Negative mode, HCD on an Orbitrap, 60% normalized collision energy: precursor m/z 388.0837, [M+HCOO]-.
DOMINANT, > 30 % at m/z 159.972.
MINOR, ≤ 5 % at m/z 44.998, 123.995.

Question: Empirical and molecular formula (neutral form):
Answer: C15H19Cl2N3O2
Question: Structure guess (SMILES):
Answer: O=C(Nc1ccc(Cl)c(Cl)c1)NC1CN(C2CCOCC2)C1
Question: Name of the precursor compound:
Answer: 1-(3,4-Dichlorophenyl)-3-[1-(oxan-4-yl)azetidin-3-yl]urea
